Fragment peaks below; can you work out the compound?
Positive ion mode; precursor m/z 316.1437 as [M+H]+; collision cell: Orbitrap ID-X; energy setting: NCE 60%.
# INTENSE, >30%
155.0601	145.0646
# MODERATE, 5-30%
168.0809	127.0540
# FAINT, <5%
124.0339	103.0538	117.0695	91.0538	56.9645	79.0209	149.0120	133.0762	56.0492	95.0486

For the [M+H]+ case the neutral comes to 316.1437 - 1.0073 = 315.1364 Da.
Considering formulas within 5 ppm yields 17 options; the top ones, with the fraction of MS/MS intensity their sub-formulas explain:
C20H17N3O -2.3 ppm, 96%
C13H14FN9 +2.6 ppm, 64%
C9H22FN5O4S -3.9 ppm, 82%
Formula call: C20H17N3O | -2.3 ppm | RDBE 14
Major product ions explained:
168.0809 C12H10N+, loss of C8H8N2O
127.0540 C10H7+, loss of C10H11N3O
Substructure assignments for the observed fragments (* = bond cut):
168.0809 *N=C(C)c1ccc2ccccc2c1
127.0540 *c1ccc2ccccc2c1
So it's CC(=Nn1c(C)cc(C)c(C#N)c1=O)c1ccc2ccccc2c1, which fits C20H17N3O.
